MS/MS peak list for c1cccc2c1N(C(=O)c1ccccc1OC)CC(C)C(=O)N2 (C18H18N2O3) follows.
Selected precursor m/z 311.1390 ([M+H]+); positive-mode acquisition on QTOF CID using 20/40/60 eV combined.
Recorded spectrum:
- 135.044 1.00
- 77.039 0.20
- 92.026 0.07
CCS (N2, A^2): 169.9
